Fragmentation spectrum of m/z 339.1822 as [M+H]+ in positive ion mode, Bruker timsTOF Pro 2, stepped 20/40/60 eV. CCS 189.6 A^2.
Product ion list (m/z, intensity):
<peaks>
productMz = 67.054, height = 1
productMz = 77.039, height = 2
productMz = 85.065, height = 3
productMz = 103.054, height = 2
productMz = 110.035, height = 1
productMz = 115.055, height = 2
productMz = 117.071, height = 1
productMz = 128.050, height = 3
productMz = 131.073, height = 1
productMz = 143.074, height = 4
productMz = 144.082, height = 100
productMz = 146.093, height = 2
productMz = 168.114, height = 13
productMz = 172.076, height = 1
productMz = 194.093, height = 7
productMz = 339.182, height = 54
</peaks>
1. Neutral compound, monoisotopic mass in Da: 338.1743
2. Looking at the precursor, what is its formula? C19H23N4O2+
3. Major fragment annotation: 194.093 C9H12N3O2+, 168.114 C8H14N3O+, 144.082 C10H10N+
4. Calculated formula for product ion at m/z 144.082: C10H10N+
5. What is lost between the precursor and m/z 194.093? C10H11N
6. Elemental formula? C19H22N4O2
7. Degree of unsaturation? 11
8. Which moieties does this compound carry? amide, benzene ring, indole, pyrazole
9. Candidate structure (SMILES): Cn1cc(CC(=O)Nc2cnn(CC3CCCO3)c2)c2ccccc21
10. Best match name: 2-(1-methyl-1H-indol-3-yl)-N-{1-[(oxolan-2-yl)methyl]-1H-pyrazol-4-yl}acetamide
